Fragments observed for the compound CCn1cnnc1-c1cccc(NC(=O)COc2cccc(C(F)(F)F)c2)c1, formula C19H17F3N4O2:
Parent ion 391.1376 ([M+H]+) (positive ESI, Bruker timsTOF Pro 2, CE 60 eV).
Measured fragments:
mz,intensity
131.062,4
132.068,4
133.064,16
143.031,14
145.076,3
146.072,8
158.072,7
159.056,4
159.080,6
160.078,30
161.095,8
172.087,6
173.083,39
174.075,7
187.062,8
187.101,22
188.106,30
201.078,100
215.094,4
229.109,82
